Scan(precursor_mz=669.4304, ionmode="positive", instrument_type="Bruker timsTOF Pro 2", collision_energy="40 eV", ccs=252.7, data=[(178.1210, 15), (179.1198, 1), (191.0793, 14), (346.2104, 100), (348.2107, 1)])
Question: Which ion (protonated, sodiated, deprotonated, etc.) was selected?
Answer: [2M+Na]+
Question: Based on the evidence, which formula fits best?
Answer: C17H29N3O3
Question: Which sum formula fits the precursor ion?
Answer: C34H58N6NaO6+
Question: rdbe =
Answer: 5
Question: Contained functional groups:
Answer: amide, alcohol, urea, piperidine
Question: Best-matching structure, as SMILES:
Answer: CC(=O)N1CCC(NC(=O)NC2(CO)CC3CCC2CC3)CC1
